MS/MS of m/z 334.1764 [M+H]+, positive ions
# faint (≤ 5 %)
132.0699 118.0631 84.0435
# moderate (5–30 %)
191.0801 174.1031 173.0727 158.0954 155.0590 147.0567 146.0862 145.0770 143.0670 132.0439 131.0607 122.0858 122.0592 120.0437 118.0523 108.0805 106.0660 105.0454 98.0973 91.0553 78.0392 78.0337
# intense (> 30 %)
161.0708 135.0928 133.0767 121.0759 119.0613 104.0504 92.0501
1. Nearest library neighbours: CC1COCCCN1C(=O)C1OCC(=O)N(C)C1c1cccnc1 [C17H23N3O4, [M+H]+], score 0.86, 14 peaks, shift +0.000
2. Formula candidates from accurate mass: C17H23N3O4 (+0.8 ppm), C20H22F3N (-3.9 ppm), C15H28FN3S2 (-5.2 ppm), C17H23F4NO (-7.4 ppm), C20H25ClFN (+9.5 ppm); 32 CHNOPSFCl formulas within 10 ppm
3. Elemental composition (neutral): C17H23N3O4
4. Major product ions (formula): 161.0708 C9H9N2O+, 133.0767 C8H9N2+, 121.0759 C7H9N2+, 119.0613 C7H7N2+, 92.0501 C6H6N+
5. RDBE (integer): 8
6. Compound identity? (2RS,3SR)-N,4-dimethyl-5-oxo-3-(pyridin-3-yl)-N-{[(1s,3s)-3-hydroxycyclobutyl]methyl}morpholine-2-carboxamide
7. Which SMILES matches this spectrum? CN(CC1CC(O)C1)C(=O)C1OCC(=O)N(C)C1c1cccnc1
8. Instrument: Bruker timsTOF Pro 2
9. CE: 60 eV
10. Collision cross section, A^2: 176.1
